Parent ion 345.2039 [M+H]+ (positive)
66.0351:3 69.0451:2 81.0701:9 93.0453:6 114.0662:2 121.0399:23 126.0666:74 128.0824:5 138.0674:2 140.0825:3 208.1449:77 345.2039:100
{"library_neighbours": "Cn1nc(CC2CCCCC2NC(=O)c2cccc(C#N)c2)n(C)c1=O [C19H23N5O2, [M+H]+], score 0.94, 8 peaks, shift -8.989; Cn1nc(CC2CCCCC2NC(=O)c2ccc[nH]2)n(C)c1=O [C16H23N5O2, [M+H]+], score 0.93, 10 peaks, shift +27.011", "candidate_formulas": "C9H26ClFN10O (+0.8 ppm), C17H24N6O2 (+1.6 ppm), C14H28N6O2S (-8.2 ppm), C16H31F3O2S (-8.9 ppm); 38 CHNOPSFCl formulas within 10 ppm", "formula": "C17H24N6O2", "fragments": "208.1449 C11H18N3O+, 128.0824 C5H10N3O+, 126.0666 C5H8N3O+, 121.0399 C6H5N2O+, 93.0453 C5H5N2+, 81.0701 C6H9+, 66.0351 C4H4N+", "smiles": "n1(C)c(CC2CCCCC2NC(=O)c2cncnc2C)nn(C)c1=O", "instrument": "Bruker timsTOF Pro 2", "collision_energy": "20/40/60 eV combined", "ccs": "262.2"}
